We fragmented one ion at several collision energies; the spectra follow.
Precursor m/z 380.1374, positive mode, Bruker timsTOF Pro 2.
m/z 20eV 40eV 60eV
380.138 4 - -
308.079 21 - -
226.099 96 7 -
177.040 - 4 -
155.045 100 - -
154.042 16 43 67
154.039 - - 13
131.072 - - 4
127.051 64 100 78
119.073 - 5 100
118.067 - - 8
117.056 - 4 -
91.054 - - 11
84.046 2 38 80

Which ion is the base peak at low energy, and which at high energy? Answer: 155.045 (C6H7N2O3+) and 119.073 (C8H9N+), respectively.
Adduct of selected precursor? [M+H]+
Which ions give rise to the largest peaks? 308.079 C14H15ClN3O3+; 226.099 C12H17ClNO+; 155.045 C6H7N2O3+; 154.042 C8H9ClN+; 127.051 C5H7N2O2+; 119.073 C8H9N+; 91.054 C7H7+; 84.046 C4H6NO+
Anyone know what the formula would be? C18H22ClN3O4
Proposed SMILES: CC1(C)COC(c2cccc(Cl)c2)CN1C(=O)CN1CCC(=O)NC1=O
